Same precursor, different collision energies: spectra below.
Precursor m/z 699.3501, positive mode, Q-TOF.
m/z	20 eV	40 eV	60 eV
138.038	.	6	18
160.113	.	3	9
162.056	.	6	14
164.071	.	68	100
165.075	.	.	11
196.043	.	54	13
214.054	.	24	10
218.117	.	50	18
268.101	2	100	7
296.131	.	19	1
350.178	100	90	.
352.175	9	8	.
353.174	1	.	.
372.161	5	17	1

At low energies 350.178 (C19H28NO3S+) dominates the spectrum; 164.071 (C9H10NO2+) does so at high energies.
Determine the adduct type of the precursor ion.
[2M+H]+
Formula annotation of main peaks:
350.178 C19H28NO3S+, 296.131 C15H22NO3S+, 268.101 C13H18NO3S+, 218.117 C13H16NO2+, 214.054 C9H12NO3S+, 196.043 C9H10NO2S+, 164.071 C9H10NO2+, 162.056 C9H8NO2+
MolecularFormula:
C19H27NO3S
Report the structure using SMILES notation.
c1(CS(=O)C2CCCCC2)cccc(NC(=O)COCC2CC2)c1
